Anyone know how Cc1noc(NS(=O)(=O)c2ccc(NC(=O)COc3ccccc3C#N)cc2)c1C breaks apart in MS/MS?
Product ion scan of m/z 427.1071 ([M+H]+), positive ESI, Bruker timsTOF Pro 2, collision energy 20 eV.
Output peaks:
Big peaks: m/z 315.0444 [C15H11N2O4S+]
Mid-size peaks: m/z 251.0814 [C15H11N2O2+] 267.0768 317.0425 427.1077 [C20H19N4O5S+]
Small peaks: m/z 333.0557
